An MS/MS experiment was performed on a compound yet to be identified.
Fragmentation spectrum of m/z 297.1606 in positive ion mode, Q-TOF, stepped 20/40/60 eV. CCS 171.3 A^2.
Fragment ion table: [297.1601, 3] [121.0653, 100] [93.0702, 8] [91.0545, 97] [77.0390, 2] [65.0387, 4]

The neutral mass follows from [M+H]+ as 297.1606 - 1.0073 = 296.1533 Da.
formula_candidates=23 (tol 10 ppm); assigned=C18H20N2O2; error=+2.9 ppm; rdbe=10
Peak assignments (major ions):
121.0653 C8H9O+, loss of C10H12N2O
93.0702 C7H9+, loss of C11H12N2O2
91.0545 C7H7+, loss of C11H14N2O2; benzyl/tropylium
65.0387 C5H5+, loss of C13H16N2O2
Answer: C18H20N2O2, COc1ccccc1CN(CCO)Cc1ccc(C#N)cc1
